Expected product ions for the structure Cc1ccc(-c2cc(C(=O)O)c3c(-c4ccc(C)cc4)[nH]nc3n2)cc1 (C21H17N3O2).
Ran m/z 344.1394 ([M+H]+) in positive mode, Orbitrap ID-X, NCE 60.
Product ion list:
ABUNDANT (30-100%):
257.1198 / 301.1101 / 344.1391 [C21H18N3O2+] / 91.0541 [C7H7+] / 118.0650 / 326.1288 [C21H16N3O+] / 183.0917 / 243.1168 / 256.1116 / 168.0681 / 255.1042
LESS ABUNDANT (5-30%):
270.1278 / 271.1349 / 316.1361 / 298.1329 [C20H16N3+] / 283.1081 / 154.0649 / 66.0337 / 273.1149 / 153.0698
